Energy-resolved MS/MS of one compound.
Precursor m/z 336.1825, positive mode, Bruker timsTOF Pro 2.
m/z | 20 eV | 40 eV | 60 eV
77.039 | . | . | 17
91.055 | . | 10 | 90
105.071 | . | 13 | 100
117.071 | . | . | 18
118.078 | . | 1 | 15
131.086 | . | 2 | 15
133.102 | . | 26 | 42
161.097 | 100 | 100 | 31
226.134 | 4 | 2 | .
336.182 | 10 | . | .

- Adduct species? [M+H]+
- Assign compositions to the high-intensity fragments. 161.097 C11H13O+, 133.102 C10H13+, 131.086 C10H11+, 118.078 C9H10+, 117.071 C9H9+, 77.039 C6H5+
- Based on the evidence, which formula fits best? C19H21N5O
- Structural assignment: Cc1ccc(-n2nccc2NC(=O)c2cccc(C(C)(C)C)c2)nn1
- What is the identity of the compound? 3-tert-butyl-N-[1-(6-methylpyridazin-3-yl)-1H-pyrazol-5-yl]benzamide
